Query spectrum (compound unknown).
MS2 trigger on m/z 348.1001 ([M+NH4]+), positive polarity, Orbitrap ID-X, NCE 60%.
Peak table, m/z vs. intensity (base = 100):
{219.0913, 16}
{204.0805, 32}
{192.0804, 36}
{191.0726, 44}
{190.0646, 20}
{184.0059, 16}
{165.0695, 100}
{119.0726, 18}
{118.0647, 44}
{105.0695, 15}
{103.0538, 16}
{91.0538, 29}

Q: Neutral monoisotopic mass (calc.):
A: 330.0674
Q: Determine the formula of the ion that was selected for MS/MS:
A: C16H18N3O4S+
Q: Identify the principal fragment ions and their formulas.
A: 119.0726 C8H9N+; 118.0647 C8H8N+; 91.0538 C7H7+
Q: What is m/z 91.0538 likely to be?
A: C7H7+
Q: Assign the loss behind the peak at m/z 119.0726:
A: C8H9N2O4S
Q: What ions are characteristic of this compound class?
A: 91.0538 = benzyl/tropylium
Q: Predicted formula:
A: C16H14N2O4S
Q: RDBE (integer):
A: 11
Q: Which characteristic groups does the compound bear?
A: carboxylic acid, nitrile, sulfonamide, benzene ring
Q: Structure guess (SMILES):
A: c1(S(=O)(=O)NCCc2cccc(C(=O)O)c2)ccccc1C#N
